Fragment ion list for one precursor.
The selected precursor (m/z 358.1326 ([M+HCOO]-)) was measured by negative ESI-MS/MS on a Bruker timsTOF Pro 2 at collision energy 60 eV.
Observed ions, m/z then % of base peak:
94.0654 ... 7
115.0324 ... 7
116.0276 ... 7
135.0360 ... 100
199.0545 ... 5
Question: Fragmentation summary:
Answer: 135.0360 C7H4FN2-, 94.0654 C6H8N-
Question: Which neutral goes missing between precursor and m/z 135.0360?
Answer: C10H13N3O3
Question: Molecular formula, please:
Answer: C16H16FN5O
Question: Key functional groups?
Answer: amide; aniline nitrogen; nitrile; benzene ring; pyrrolidine; pyrazole; aryl fluoride
Question: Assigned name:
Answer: (3R,4S)-1-(2-cyano-3-fluorophenyl)-4-(1-methyl-1H-pyrazol-4-yl)pyrrolidine-3-carboxamide
Question: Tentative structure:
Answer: c1(F)cccc(N2CC(C(N)=O)C(c3cnn(C)c3)C2)c1C#N
